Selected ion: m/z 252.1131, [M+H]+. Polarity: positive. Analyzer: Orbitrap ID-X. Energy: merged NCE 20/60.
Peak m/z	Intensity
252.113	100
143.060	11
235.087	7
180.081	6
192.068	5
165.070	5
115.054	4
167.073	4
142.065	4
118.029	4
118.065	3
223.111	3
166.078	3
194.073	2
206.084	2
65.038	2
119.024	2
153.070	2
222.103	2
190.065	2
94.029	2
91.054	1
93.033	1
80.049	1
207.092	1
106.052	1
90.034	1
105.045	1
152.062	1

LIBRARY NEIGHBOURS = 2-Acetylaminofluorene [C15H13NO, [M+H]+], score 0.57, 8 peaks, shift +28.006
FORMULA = C15H13N3O
FRAGMENTS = 235.087 C15H11N2O+, 223.111 C14H13N3+, 192.068 C13H8N2+
SMILES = Cc1ccc(-c2cc(-c3ccco3)nc(N)n2)cc1
